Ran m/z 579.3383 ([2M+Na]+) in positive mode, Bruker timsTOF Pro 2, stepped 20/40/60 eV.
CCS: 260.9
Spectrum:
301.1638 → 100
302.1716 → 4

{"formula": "C14H22N4O2"}
